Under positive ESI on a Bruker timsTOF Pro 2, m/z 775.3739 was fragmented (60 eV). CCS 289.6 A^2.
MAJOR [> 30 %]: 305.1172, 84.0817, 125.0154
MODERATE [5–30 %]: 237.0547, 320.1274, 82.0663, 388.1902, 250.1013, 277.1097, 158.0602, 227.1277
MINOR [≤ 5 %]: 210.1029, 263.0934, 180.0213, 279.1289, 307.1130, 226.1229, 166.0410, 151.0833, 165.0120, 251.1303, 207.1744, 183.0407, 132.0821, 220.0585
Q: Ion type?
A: [2M+H]+
Q: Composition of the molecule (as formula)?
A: C20H26ClN5O
Q: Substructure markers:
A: 125.0154 = chlorobenzyl, 84.0817 = tetrahydropyridinium (piperidine type)
Q: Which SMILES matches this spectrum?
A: O=C(c1cn(C2CCNCC2)nn1)N(Cc1ccccc1Cl)C1CCCC1
Q: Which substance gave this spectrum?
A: N-[(2-chlorophenyl)methyl]-N-cyclopentyl-1-(piperidin-4-yl)-1H-1,2,3-triazole-4-carboxamide
